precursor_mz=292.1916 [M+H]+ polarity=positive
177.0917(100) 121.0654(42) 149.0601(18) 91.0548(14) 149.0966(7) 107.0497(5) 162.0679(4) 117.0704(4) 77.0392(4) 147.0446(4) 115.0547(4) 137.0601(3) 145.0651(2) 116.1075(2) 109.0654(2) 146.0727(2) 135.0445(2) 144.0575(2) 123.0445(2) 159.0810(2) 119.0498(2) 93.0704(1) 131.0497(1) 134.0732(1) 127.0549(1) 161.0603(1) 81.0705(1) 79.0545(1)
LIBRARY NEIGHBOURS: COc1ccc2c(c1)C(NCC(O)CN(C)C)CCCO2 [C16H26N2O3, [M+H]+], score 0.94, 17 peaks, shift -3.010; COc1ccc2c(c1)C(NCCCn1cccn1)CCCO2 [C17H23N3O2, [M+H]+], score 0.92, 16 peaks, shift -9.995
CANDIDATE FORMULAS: C10H25N7OS (+0.7 ppm), C17H25NO3 (+3.0 ppm), C15H22FN5 (-5.5 ppm), C14H29NO3S (-8.6 ppm); 10 CHNOPSFCl formulas within 10 ppm
FORMULA: C17H25NO3
FRAGMENTS: 177.0917 C11H13O2+; 149.0966 C10H13O+; 149.0601 C9H9O2+; 121.0654 C8H9O+; 91.0548 C7H7+
SMILES: C1(NC2CCCOc3ccc(OC)cc32)CCC(O)CC1
NAME: (1r,4r)-4-[(7-methoxy-2,3,4,5-tetrahydro-1-benzoxepin-5-yl)amino]cyclohexan-1-ol
INSTRUMENT: Bruker timsTOF Pro 2
COLLISION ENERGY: stepped 20/40/60 eV
CCS: 172.4
